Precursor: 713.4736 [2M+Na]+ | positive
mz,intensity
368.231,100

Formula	C20H31N3O2
Fragments	368.231 C20H31N3NaO2+
Instrument	Bruker timsTOF Pro 2
Collision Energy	20 eV
Ccs	263.6
